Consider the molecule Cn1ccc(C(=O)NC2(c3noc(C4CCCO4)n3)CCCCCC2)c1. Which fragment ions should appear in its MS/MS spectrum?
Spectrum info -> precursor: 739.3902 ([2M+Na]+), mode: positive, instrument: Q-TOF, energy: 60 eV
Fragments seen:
381.1890 (100), 109.0487 (97), 311.0438 (69), 343.0799 (64), 241.1290 (53)
